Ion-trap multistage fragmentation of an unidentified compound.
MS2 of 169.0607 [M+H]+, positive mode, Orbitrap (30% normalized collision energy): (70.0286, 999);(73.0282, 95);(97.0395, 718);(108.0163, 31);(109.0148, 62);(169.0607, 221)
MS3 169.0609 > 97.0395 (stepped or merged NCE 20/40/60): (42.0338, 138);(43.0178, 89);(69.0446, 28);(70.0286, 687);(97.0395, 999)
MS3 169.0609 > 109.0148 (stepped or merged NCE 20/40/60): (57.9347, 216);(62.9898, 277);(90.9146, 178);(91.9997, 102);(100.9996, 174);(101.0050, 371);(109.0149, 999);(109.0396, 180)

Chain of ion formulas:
C7H9N2O3+ -(C3H4O2)-> C4H5N2O+
What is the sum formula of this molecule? C7H8N2O3
Structural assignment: O=C(O)CCn1cnccc1=O
